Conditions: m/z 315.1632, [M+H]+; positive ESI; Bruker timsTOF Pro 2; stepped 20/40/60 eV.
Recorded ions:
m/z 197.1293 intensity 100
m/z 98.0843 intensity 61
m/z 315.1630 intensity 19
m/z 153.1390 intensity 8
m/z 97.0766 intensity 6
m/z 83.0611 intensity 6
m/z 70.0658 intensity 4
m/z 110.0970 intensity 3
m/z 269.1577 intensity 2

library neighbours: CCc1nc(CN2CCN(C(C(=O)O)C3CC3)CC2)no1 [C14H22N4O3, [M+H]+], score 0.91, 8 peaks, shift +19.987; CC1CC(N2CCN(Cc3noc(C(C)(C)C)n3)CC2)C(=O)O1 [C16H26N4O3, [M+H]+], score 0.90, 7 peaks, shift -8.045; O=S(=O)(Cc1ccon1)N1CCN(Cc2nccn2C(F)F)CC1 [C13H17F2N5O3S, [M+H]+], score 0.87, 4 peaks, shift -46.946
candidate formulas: C14H20F2N4O2 (+1.6 ppm), C17H22N4S (-1.9 ppm), C19H23ClN2 (+3.0 ppm), C17H27FS2 (+6.7 ppm); 33 CHNOPSFCl formulas within 10 ppm
formula: C14H20F2N4O2
fragments: 197.1293 C10H17N2O2+, 153.1390 C9H17N2+, 98.0843 C5H10N2+, 97.0766 C5H9N2+, 83.0611 C4H7N2+
rdbe: 6
smiles: O=C(O)C(C1CC1)N1CCN(Cc2nccn2C(F)F)CC1
name: 2-cyclopropyl-2-(4-{[1-(difluoromethyl)-1H-imidazol-2-yl]methyl}piperazin-1-yl)acetic acid
